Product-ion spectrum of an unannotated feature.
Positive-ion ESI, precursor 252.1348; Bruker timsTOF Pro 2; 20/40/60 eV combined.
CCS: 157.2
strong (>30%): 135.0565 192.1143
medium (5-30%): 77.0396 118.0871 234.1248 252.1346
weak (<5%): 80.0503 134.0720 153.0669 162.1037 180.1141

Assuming [M+H]+, subtracting the adduct gives 252.1348 - 1.0073 = 251.1275 Da for the neutral.
Neutral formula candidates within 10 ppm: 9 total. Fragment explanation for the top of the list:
C12H17N3O3 +2.1 ppm, 100%
C9H18FN3O4 -2.4 ppm, 28%
C10H22NO4P -4.5 ppm, 84%
C11H22ClNO3 -5.2 ppm, 28%
C10H14FN7 -7.8 ppm, 33%
Fragment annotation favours C12H17N3O3, with a +2.1 ppm error and RDBE of 6.
My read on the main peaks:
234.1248 C12H16N3O2+, loss of water (H2O)
192.1143 C10H14N3O+, loss of acetic acid (C2H4O2)
180.1141 C9H14N3O+, loss of C3H4O2
162.1037 C9H12N3+, loss of C3H6O3
135.0565 C7H7N2O+, loss of C5H11NO2
118.0871 C5H12NO2+, loss of C7H6N2O
Taken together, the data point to CCN(CCC(=O)O)C(=O)c1cc(C2CC2)[nH]n1 (C12H17N3O3).
